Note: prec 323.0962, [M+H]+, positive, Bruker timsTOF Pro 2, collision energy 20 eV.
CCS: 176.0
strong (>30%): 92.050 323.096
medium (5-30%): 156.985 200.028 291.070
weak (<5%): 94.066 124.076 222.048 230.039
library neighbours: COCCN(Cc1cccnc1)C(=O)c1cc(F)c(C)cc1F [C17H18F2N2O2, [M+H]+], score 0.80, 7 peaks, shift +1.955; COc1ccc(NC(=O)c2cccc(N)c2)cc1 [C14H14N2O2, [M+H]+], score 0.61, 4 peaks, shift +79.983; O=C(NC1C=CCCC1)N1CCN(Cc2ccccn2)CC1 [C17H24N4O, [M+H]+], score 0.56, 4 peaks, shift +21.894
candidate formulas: C11H13F3N4O4 (+0.1 ppm), C16H16ClFN2O2 (+1.5 ppm), C13H20ClFN2O2S (-8.9 ppm), C7H17F3N6OS2 (+9.9 ppm); 71 CHNOPSFCl formulas within 10 ppm
formula: C16H16ClFN2O2
neutral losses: CH4O (methanol) to 291.070
smiles: COCCN(Cc1cccnc1)C(=O)c1ccc(Cl)cc1F
